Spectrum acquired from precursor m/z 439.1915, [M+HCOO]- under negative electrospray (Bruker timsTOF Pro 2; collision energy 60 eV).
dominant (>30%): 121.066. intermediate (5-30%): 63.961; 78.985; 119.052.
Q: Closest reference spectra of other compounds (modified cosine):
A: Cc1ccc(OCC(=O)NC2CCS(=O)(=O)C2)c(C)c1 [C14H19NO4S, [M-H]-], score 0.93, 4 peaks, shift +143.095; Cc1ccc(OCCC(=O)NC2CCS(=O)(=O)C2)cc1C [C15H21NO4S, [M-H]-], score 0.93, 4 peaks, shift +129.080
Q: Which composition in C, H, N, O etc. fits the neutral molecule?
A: C20H30N2O4S
Q: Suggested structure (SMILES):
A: Cc1ccc(OC2CCN(C(=O)NCC3(CS(C)(=O)=O)CC3)CC2)cc1C
Q: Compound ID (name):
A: 4-(3,4-dimethylphenoxy)-N-{[1-(methanesulfonylmethyl)cyclopropyl]methyl}piperidine-1-carboxamide
